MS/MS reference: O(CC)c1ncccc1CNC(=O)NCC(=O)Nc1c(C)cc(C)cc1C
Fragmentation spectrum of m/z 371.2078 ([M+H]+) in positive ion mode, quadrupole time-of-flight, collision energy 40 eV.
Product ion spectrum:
+++ >30%:
108.0450 [C6H6NO+] / 136.1126 [C9H14N+]
++ 5-30%:
92.0500 [C6H6N+] / 136.0762 [C8H10NO+] / 179.0823 [C9H11N2O2+] / 193.1338 [C11H17N2O+]
+ <5%:
80.0502 [C5H6N+] / 121.0887 [C8H11N+]
Ion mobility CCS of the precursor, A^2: 186.5
